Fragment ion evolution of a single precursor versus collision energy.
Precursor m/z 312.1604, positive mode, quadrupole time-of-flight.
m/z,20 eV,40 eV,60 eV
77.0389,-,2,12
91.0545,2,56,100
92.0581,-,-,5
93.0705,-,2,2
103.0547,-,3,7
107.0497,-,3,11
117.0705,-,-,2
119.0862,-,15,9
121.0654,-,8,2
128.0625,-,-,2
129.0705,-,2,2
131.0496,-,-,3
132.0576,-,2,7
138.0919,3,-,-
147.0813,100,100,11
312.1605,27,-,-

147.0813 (C10H11O+) is most intense at low collision energy but is overtaken by 91.0545 (C7H7+) at high collision energy.
- Which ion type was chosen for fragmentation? [M+H]+
- Identify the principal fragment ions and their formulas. 147.0813 C10H11O+, 119.0862 C9H11+, 107.0497 C7H7O+, 91.0545 C7H7+, 77.0389 C6H5+
- What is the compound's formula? C19H21NO3
- Putative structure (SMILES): CC1(C(=O)NCCc2cccc(O)c2)CCOc2ccccc21
